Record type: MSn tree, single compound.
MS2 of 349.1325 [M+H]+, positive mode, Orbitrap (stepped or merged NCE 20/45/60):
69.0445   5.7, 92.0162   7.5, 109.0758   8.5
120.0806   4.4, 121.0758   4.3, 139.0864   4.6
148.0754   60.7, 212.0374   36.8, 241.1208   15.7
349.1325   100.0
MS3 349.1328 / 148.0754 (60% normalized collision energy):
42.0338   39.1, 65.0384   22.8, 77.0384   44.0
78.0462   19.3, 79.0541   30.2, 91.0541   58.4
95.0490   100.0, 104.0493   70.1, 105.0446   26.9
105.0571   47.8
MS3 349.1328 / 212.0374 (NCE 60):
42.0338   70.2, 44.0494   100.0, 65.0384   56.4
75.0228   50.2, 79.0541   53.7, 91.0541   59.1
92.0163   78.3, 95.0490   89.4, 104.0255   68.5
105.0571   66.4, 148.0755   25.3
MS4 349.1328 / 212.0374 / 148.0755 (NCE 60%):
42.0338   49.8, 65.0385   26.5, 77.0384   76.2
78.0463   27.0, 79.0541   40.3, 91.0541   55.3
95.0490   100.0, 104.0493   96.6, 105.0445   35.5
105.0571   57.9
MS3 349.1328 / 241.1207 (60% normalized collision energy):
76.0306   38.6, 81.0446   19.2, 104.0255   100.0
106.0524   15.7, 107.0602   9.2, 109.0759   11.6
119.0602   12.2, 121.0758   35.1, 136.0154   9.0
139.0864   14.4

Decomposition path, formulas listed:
C16H21N4O3S+, minus C7H11N3O2S gives C9H10NO+
C16H21N4O3S+, minus C7H11N3 gives C9H10NO3S+, minus O2S gives C9H10NO+
C16H21N4O3S+, minus C2H6NO2S gives C14H15N3O+
1. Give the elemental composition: C16H20N4O3S
2. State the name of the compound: 4-{3-[(1H-imidazol-1-yl)methyl]azetidine-1-carbonyl}-N,N-dimethylbenzene-1-sulfonamide
3. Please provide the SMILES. CN(C)S(=O)(=O)c1ccc(C(=O)N2CC(Cn3ccnc3)C2)cc1
